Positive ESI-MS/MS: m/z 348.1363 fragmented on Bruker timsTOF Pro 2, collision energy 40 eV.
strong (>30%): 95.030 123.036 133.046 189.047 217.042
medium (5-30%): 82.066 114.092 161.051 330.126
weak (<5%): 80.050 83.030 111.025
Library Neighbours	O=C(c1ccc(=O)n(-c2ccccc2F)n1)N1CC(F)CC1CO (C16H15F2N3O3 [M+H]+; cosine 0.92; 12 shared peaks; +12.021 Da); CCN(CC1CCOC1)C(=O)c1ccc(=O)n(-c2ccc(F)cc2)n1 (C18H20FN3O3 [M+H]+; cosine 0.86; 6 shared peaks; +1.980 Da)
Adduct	[M+H]+
Formula	C17H18FN3O4
Smiles	c1(-n2nc(C(=O)N3CC(OC)CC3CO)ccc2=O)ccccc1F
Name	2-(2-fluorophenyl)-6-[(2S,4S)-2-(hydroxymethyl)-4-methoxypyrrolidine-1-carbonyl]-2,3-dihydropyridazin-3-one
